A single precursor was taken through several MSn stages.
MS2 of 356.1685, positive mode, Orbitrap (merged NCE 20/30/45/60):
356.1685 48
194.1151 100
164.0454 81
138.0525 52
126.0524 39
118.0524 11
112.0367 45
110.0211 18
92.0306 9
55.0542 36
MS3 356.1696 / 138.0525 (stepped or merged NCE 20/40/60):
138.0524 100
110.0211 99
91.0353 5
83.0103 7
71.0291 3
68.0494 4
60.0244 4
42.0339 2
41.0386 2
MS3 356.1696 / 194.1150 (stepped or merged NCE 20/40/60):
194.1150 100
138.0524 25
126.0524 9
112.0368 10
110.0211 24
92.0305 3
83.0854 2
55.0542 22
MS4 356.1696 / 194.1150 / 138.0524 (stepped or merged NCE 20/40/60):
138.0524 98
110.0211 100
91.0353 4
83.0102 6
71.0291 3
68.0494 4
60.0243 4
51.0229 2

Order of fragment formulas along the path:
C16H21F3N5O+, minus C11H14N4O gives C5H7F3N+
C16H21F3N5O+, minus C7H6N4O gives C9H15F3N+, minus C4H8 gives C5H7F3N+
1. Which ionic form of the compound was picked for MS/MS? [M+H]+
2. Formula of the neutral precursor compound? C16H20F3N5O
3. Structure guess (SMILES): CC(NC(=O)c1cc2ncccn2n1)C1CCN(CC(F)(F)F)CC1
